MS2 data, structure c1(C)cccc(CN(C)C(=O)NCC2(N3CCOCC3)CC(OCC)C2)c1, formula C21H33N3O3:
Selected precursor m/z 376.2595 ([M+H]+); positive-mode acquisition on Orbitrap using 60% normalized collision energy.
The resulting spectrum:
TALL: 105.0695
MEDIUM: 55.0540 / 82.0648 / 83.0488 / 98.0597
SHORT: 79.0539 / 81.0332 / 88.0754 / 108.0438 / 109.0279 / 195.1120
